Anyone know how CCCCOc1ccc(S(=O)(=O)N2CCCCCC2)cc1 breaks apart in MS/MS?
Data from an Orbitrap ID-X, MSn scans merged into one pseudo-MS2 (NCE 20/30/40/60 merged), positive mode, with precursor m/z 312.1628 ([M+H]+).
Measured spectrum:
213.0582 100.0 (C10H13O3S+)
65.0385 80.7 (C5H5+)
312.1630 65.9 (C16H26NO3S+)
156.9953 62.2 (C6H5O3S+)
98.0963 54.7 (C6H12N+)
57.0698 39.2 (C4H9+)
109.0283 36.8
111.0439 25.6
81.0333 17.6
55.0541 12.4 (C4H7+)
70.0649 11.7 (C4H8N+)
56.0494 10.5 (C3H6N+)
41.0386 8.7 (C3H5+)
93.0334 8.1 (C6H5O+)
167.1067 7.7
53.0385 6.5 (C4H5+)
44.0494 6.0 (C2H6N+)
135.0804 5.3 (C9H11O+)
